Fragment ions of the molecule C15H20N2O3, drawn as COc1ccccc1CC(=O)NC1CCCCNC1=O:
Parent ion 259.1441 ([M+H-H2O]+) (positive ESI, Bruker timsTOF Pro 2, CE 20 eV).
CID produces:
Intense [30-100%]: 112.076,121.064,259.144 | Moderate [5-30%]: 70.065,84.045,84.081,91.055,124.090,140.106,148.076,189.114 | Faint [0-5%]: 113.105,148.090
